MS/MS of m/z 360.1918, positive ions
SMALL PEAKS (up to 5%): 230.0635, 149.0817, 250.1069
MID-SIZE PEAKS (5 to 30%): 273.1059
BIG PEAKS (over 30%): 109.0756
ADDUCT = [M+H]+
FORMULA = C19H25N3O4
PRECURSOR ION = C19H26N3O4+
FRAGMENTS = 109.0756 C6H9N2+
SMILES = COc1cc2c(cc1OC)C(CC(=O)O)N(Cc1cn(C)nc1C)CC2
INSTRUMENT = Orbitrap ID-X
COLLISION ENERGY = NCE 30
